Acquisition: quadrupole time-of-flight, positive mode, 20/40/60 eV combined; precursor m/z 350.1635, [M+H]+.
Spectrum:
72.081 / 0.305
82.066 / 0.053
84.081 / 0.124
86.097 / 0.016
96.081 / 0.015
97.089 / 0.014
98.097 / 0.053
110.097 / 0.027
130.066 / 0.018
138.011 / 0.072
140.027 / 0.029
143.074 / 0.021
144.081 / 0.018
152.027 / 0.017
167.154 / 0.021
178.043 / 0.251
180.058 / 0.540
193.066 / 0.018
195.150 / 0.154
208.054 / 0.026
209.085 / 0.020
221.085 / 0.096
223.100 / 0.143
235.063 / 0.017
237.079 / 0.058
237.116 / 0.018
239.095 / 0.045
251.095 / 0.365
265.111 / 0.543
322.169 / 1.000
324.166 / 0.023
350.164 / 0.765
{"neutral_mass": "349.1557", "precursor_ion": "C18H25ClN3O2+", "fragments": "322.169 C17H25ClN3O+, 265.111 C14H18ClN2O+, 251.095 C13H16ClN2O+, 180.058 C10H11ClN+, 72.081 C4H10N+", "neutral_losses": "CO (carbon monoxide) to 322.169", "diagnostic_ions": "84.081 = tetrahydropyridinium (piperidine type)", "formula": "C18H24ClN3O2", "rdbe": "8", "groups": "lactam; tertiary amine; benzene ring; aryl chloride", "smiles": "CCN1CCCN(C2CCCN(c3ccccc3Cl)C2=O)CC1=O"}
